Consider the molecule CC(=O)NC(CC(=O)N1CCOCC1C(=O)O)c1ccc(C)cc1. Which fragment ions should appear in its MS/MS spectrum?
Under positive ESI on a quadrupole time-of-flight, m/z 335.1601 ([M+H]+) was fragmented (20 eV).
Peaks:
{119.0864, 0.08} C9H11+; {120.0814, 0.12} C8H10N+; {130.0508, 0.12} C5H8NO3+; {132.0661, 0.04} C5H10NO3+; {145.0658, 1.00} C10H9O+; {162.0925, 0.82} C10H12NO+; {204.1030, 0.56} C12H14NO2+; {234.1114, 0.04}; {258.1148, 0.02} C15H16NO3+; {276.1214, 0.03}; {335.1617, 0.03} C17H23N2O5+
CCS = 181.3
